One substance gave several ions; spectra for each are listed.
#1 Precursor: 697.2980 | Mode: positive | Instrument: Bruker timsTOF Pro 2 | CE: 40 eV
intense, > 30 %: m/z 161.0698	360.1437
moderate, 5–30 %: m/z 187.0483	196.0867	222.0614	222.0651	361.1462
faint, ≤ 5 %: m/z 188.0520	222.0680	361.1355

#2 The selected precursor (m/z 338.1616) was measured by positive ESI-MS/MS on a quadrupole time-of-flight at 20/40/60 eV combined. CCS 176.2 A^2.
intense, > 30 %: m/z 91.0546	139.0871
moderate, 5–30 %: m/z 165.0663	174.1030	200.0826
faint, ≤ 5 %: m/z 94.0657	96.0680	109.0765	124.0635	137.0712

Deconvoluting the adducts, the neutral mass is 337.1544 from 697.2980 as [2M+Na]+, 337.1543 from 338.1616 as [M+H]+.
Which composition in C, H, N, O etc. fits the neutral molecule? C18H19N5O2. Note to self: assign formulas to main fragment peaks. from the [2M+Na]+ precursor, 360.1437 C18H19N5NaO2+, 187.0483 C8H8N2NaO2+. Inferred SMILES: Cc1ccn(C)c(=O)c1NC(=O)Nc1ccn(Cc2ccccc2)n1.
